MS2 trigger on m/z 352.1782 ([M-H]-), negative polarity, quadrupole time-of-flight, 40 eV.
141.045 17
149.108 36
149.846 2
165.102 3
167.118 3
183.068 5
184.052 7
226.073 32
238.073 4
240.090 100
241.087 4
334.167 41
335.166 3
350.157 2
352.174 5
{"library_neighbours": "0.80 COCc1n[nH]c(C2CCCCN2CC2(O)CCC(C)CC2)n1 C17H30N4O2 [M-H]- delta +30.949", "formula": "C19H23N5O2", "fragments": "334.167 C19H20N5O-; 240.090 C12H10N5O-; 238.073 C12H8N5O-; 226.073 C11H8N5O-; 183.068 C10H7N4-", "smiles": "O=c1[nH]c(NCC(O)C2CCCCC2)nc2c1cnn2-c1ccccc1"}
